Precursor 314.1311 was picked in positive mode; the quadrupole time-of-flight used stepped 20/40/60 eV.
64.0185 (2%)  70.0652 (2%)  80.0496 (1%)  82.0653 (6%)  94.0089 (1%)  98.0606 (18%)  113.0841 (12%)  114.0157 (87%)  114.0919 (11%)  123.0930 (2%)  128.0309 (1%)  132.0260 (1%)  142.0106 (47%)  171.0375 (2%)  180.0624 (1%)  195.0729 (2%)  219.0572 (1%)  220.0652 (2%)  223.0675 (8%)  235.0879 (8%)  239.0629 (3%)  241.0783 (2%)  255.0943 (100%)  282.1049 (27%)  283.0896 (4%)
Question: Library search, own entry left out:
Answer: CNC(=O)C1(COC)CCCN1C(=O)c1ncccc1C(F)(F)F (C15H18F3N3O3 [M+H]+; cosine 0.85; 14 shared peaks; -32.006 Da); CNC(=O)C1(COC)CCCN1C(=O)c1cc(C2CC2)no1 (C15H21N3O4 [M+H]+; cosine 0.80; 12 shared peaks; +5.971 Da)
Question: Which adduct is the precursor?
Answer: [M+H]+
Question: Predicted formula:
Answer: C14H17F2N3O3
Question: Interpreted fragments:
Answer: 282.1049 C13H14F2N3O2+; 255.0943 C12H13F2N2O2+; 223.0675 C11H9F2N2O+; 142.0106 C6H2F2NO+; 114.0919 C6H12NO+; 114.0157 C5H2F2N+; 113.0841 C6H11NO+; 98.0606 C5H8NO+
Question: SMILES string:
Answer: CNC(=O)C1(COC)CCCN1C(=O)c1ncc(F)cc1F
